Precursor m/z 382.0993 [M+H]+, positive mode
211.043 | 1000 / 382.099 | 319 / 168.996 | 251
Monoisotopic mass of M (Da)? 381.0914
Neutral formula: C17H20ClN3O3S
Write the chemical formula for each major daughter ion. 211.043 C10H11O3S+; 168.996 C7H5O3S+
Structure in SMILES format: C1C(n2cc(Cl)cn2)CCN1C(=O)c1ccccc1S(=O)(=O)CCC
Can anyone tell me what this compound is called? 4-chloro-1-{1-[2-(propane-1-sulfonyl)benzoyl]pyrrolidin-3-yl}-1H-pyrazole
Instrument: Bruker timsTOF Pro 2
CE: 20 eV
Collision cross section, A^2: 183.8
